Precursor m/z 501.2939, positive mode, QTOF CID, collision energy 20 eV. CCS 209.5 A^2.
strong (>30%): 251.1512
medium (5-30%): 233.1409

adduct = [2M+H]+
formula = C12H18N4O2
fragments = 251.1512 C12H19N4O2+, 233.1409 C12H17N4O+
smiles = Cc1cc(CC(=O)NC2CCC(=O)NC2C)n[nH]1
